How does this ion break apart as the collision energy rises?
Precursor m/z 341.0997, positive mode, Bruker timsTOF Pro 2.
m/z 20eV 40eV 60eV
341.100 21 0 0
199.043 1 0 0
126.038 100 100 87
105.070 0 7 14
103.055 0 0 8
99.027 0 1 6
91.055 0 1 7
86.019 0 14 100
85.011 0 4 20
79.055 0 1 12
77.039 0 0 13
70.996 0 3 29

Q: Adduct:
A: [M+H]+
Q: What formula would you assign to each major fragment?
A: 126.038 C6H8NS+; 105.070 C8H9+; 77.039 C6H5+
Q: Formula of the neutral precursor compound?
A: C15H20N2O3S2
Q: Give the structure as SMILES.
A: COc1c(C)cc(S(=O)(=O)NCc2nc(C)c(C)s2)cc1C
Q: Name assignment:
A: N-[(4,5-dimethyl-1,3-thiazol-2-yl)methyl]-4-methoxy-3,5-dimethylbenzene-1-sulfonamide
